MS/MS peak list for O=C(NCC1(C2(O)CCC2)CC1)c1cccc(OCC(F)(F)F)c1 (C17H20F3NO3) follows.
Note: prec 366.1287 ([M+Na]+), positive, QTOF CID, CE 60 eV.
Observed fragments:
149.047, 100
95.024, 69
144.093, 33
173.131, 20
237.045, 15
255.137, 3
Ion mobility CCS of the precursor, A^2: 188.8
